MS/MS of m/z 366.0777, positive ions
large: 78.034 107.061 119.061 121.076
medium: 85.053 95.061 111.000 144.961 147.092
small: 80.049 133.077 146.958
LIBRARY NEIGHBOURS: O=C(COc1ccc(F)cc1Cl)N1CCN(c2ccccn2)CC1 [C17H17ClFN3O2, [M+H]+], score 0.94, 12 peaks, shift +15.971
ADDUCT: [M+H]+
CANDIDATE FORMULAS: C17H17Cl2N3O2 (+1.8 ppm), C21H8FN5O (-2.4 ppm), C9H21Cl2N5O4S (+3.5 ppm); 129 CHNOPSFCl formulas within 10 ppm
FORMULA: C17H17Cl2N3O2
PRECURSOR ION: C17H18Cl2N3O2+
NAME: 2-(2,4-dichlorophenoxy)-1-[4-(pyridin-2-yl)piperazin-1-yl]ethan-1-one
SMILES: O=C(COc1ccc(Cl)cc1Cl)N1CCN(c2ccccn2)CC1
INSTRUMENT: Bruker timsTOF Pro 2
COLLISION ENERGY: 60 eV
CCS: 173.2
